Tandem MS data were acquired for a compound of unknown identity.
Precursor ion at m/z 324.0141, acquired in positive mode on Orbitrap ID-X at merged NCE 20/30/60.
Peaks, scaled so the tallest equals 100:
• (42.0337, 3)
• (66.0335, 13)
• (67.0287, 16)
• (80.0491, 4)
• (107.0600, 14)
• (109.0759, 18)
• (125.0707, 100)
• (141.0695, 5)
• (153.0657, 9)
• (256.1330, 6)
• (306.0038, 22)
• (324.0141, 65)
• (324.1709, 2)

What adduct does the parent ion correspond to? [M+H]+. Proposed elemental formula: C13H11BrFN3O. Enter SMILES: c1(F)cc(Br)ccc1NC(=O)c1nc(C)cc(C)n1.
